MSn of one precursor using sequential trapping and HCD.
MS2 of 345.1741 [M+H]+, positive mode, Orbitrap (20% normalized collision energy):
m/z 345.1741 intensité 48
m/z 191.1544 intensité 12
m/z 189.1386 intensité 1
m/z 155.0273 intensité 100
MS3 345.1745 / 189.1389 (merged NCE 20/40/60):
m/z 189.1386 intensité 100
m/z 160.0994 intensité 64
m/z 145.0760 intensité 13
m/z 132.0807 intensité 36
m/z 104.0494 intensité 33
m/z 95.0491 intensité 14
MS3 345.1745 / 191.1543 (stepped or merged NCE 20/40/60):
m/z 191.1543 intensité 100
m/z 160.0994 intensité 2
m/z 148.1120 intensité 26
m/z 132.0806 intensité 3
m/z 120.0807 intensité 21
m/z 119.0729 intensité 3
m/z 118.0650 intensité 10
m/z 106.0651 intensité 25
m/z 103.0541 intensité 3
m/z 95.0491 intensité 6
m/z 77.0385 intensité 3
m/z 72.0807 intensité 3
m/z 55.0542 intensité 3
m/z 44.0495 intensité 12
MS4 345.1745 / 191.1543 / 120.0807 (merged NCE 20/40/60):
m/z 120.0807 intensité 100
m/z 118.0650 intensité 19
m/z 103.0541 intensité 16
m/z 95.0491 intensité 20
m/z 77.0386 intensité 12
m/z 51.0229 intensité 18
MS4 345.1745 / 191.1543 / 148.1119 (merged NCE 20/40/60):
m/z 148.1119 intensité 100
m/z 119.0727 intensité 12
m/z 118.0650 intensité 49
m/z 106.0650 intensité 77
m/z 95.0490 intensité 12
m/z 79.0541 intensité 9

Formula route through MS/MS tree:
C18H25N4OS+, minus C6H8N2OS gives C12H17N2+
C18H25N4OS+, minus C6H6N2OS gives C12H19N2+, minus C4H9N gives C8H10N+
C18H25N4OS+, minus C6H6N2OS gives C12H19N2+, minus C2H5N gives C10H14N+
Which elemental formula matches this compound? C18H24N4OS. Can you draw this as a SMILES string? CCNc1ncc(C(=O)N2CCN(c3ccccc3)CC2CC)s1.
